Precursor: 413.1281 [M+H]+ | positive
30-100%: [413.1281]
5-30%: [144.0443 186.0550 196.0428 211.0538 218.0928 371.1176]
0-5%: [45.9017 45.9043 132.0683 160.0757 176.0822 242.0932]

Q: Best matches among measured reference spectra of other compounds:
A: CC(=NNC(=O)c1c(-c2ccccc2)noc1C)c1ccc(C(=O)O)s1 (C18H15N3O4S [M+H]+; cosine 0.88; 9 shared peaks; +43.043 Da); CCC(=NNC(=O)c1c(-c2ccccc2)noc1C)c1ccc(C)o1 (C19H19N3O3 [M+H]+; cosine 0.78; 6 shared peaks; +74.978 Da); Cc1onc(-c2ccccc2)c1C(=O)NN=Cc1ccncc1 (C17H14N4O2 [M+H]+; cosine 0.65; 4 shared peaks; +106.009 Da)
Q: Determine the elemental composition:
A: C20H20N4O4S
Q: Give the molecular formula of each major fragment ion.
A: 371.1176 C18H19N4O3S+; 211.0538 C9H11N2O2S+; 196.0428 C9H10NO2S+; 186.0550 C11H8NO2+; 176.0822 C9H10N3O+; 160.0757 C10H10NO+; 144.0443 C9H6NO+
Q: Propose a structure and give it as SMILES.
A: c1ccccc1-c1noc(C)c1C(=O)NN=C(C)c1ccc(NS(C)(=O)=O)cc1
Q: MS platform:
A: Orbitrap ID-X
Q: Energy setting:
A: NCE 20
